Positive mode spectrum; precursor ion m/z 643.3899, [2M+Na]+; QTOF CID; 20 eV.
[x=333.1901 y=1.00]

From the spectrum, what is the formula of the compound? C15H26N4O3.
